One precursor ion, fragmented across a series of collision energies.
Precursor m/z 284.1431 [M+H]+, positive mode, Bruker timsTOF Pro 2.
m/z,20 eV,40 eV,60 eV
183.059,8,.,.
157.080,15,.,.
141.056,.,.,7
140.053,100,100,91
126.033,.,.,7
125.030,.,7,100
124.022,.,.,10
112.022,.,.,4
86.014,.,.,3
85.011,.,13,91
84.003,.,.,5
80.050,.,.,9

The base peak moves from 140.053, C7H10NS+, at the lowest energy to 125.030, C6H7NS+, at the highest.
Question: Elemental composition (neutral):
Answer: C13H21N3O2S
Question: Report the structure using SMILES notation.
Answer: CCc1nc(C(C)NC(=O)NC2CCOCC2)cs1
